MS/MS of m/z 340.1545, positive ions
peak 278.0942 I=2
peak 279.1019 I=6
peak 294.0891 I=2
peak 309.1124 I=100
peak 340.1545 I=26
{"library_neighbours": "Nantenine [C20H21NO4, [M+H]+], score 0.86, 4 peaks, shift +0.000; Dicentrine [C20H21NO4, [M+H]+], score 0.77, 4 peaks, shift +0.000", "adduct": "[M+H]+", "formula": "C20H21NO4", "neutral_losses": "CH5N (methylamine) to 309.1124", "name": "Crebanine", "smiles": "c12c(ccc(OC)c1OC)-c1c3c(cc4c1C(C2)N(C)CC4)OCO3", "instrument": "Orbitrap ID-X", "collision_energy": "20% (normalized)"}
